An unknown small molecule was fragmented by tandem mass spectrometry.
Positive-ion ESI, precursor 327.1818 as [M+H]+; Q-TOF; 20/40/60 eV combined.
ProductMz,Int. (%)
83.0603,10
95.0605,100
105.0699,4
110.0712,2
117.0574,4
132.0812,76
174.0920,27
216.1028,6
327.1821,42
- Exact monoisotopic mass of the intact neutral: 326.1743
- Precursor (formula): C18H23N4O2+
- For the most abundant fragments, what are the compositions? 216.1028 C13H14NO2+, 174.0920 C11H12NO+, 132.0812 C9H10N+, 117.0574 C8H7N+, 105.0699 C8H9+, 95.0605 C5H7N2+, 83.0603 C4H7N2+
- Fragment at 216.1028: C13H14NO2+
- Fragment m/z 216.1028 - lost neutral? C5H9N3
- Formula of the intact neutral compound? C18H22N4O2
- Calculate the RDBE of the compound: 10
- Which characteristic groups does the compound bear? amide, benzene ring, imidazole
- Which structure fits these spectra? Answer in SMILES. CC(=O)N1CCc2ccccc2C1CC(=O)NCc1cncn1C
